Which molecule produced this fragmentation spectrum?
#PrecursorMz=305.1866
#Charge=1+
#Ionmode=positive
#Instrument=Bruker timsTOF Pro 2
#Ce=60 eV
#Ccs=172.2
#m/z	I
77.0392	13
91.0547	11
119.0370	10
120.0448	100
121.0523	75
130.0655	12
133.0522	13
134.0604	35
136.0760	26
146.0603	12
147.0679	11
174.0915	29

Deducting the [M+H]+ adduct from the precursor gives 305.1866 - 1.0073 = 304.1793 Da.
We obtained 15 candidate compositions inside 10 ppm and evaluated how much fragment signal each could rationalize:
C10H24N8OS -0.2 ppm, 36%
C17H24N2O3 +2.1 ppm, 93%
C11H25N6O2P +5.5 ppm, 39%
C10H21FN8O2 +7.1 ppm, 54%
C12H22F2N6O -9.8 ppm, 46%
Since C17H24N2O3 explains more fragment intensity than any rival, it was chosen (+2.1 ppm, RDBE 7).
Main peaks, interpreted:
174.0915 C11H12NO+, loss of C6H13NO2
136.0760 C8H10NO+, loss of C9H15NO2
134.0604 C8H8NO+, loss of C9H17NO2
133.0522 C8H7NO+, loss of C9H18NO2
121.0523 C7H7NO+, loss of C10H18NO2
120.0448 C7H6NO+, loss of C10H19NO2
77.0392 C6H5+, loss of C11H20N2O3; phenyl
Result: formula C17H24N2O3, SMILES COc1ccccc1N1CCC(NC(=O)C2CCCO2)CC1
